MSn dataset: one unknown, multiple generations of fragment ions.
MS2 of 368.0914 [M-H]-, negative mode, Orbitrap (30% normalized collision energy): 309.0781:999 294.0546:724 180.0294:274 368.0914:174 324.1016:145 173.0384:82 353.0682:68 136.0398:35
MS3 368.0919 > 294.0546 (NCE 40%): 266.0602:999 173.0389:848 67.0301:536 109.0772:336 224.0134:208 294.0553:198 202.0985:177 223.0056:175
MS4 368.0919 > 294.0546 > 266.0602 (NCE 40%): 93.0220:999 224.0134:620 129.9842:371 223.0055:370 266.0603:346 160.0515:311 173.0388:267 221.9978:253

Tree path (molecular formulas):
C15H18N3O6S- -(C3H6O2)-> C12H12N3O4S- -(CO)-> C11H12N3O3S-
What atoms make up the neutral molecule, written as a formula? C15H19N3O6S
Propose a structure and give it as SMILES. COc1cc(C(=O)O)cc(NS(=O)(=O)c2cnn(C(C)C)c2)c1OC
